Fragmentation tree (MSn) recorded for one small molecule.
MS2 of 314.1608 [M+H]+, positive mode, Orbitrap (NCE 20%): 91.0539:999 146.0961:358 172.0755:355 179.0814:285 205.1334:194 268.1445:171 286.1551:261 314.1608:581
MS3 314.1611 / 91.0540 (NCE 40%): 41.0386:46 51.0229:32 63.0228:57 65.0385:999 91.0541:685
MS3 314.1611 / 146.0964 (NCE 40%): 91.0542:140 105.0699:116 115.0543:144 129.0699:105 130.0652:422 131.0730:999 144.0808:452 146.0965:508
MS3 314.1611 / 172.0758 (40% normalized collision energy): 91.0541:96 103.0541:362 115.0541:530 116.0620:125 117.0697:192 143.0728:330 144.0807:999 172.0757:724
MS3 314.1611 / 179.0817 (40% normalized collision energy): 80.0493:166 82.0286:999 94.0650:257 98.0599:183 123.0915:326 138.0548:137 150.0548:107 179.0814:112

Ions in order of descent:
C16H20N5O2+, minus C9H13N5O2 gives C7H7+
C16H20N5O2+, minus C6H8N4O2 gives C10H12N+
C16H20N5O2+, minus C5H10N4O gives C11H10NO+
Suggest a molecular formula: C16H19N5O2. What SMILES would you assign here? O=C(NCC1CC(=O)N(Cc2ccccc2)C1)c1cn(C)nn1.
